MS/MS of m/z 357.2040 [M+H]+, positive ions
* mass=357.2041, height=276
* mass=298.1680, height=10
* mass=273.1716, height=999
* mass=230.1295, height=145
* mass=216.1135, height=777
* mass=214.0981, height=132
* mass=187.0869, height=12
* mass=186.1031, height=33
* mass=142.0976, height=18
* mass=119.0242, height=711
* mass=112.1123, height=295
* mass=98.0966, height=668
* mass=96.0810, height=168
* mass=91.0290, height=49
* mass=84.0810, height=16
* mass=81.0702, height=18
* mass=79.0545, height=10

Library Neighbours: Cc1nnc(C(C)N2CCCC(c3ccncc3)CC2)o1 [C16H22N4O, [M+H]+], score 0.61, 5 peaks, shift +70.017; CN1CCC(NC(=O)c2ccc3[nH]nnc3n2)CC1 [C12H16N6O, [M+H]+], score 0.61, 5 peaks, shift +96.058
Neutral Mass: 356.1961
Formula: C18H24N6O2
Precursor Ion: C18H25N6O2+
Fragments: 273.1716 C15H21N4O+, 230.1295 C13H16N3O+, 216.1135 C12H14N3O+, 214.0981 C12H12N3O+, 119.0242 C6H3N2O+, 112.1123 C7H14N+, 98.0966 C6H12N+, 96.0810 C6H10N+
Smiles: CCN(Cc1noc(C)n1)C1CCCN(C(=O)c2c[nH]c(C#N)c2)CC1
Name: 4-(4-{ethyl[(5-methyl-1,2,4-oxadiazol-3-yl)methyl]amino}azepane-1-carbonyl)-1H-pyrrole-2-carbonitrile
Instrument: Bruker timsTOF Pro 2
Collision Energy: 20/40/60 eV combined
Ccs: 187.6
